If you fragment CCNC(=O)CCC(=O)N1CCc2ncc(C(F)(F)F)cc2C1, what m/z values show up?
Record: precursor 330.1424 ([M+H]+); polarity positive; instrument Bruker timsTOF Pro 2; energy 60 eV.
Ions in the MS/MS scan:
peak_mz: 117.0579; y: 100.0
peak_mz: 229.0590; y: 81.7; label: C10H8F3N2O+
peak_mz: 186.0532; y: 75.9; label: C9H7F3N+
peak_mz: 174.0529; y: 54.2; label: C8H7F3N+
peak_mz: 203.0797; y: 47.9; label: C9H10F3N2+
peak_mz: 201.0646; y: 35.4; label: C9H8F3N2+
peak_mz: 176.0689; y: 34.3; label: C8H9F3N+
peak_mz: 166.0469; y: 25.2
peak_mz: 100.0765; y: 23.1; label: C5H10NO+
peak_mz: 185.0454; y: 16.3; label: C9H6F3N+
peak_mz: 128.0709; y: 16.2; label: C6H10NO2+
peak_mz: 100.0397; y: 13.3; label: C4H6NO2+
peak_mz: 160.0370; y: 11.7; label: C7H5F3N+
peak_mz: 239.0797; y: 9.5; label: C12H10F3N2+
peak_mz: 72.0450; y: 7.9; label: C3H6NO+
peak_mz: 82.0296; y: 6.3
peak_mz: 212.0686; y: 5.6
